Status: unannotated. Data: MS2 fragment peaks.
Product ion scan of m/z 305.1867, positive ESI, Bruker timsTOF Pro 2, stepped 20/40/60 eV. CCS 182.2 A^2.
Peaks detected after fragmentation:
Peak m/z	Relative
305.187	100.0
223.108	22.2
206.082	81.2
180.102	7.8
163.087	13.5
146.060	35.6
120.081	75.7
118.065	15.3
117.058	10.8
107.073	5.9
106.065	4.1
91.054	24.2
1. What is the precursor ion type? [M+H]+
2. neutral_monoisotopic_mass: 304.1787
3. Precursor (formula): C17H25N2O3+
4. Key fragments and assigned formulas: 206.082 C11H12NO3+; 146.060 C9H8NO+; 120.081 C8H10N+
5. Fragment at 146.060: C9H8NO+
6. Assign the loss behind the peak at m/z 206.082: C6H13N
7. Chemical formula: C17H24N2O3
8. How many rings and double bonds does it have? 7
9. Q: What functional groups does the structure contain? ester, amide, methoxy, aniline nitrogen, benzene ring
10. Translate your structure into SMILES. COC(=O)CNc1ccc(C(=O)NC2CCCCC2)cc1C
